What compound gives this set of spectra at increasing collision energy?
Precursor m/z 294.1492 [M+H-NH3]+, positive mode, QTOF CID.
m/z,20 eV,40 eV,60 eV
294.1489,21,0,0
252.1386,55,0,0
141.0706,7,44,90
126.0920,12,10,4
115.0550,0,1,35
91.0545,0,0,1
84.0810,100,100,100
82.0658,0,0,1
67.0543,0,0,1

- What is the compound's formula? C19H22N2O2
- 2D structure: NC(=O)CC1CCCCN1C(=O)Cc1cccc2ccccc12
